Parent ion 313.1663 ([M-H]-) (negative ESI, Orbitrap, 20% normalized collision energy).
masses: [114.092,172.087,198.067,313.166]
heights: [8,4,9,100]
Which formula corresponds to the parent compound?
C17H22N4O2
Peak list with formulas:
198.067 C11H8N3O-, 172.087 C10H10N3-, 114.092 C6H12NO-
Molecular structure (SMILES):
C1CCN(C(=O)Nc2cccc(-c3nccn3C)c2)CC1CO
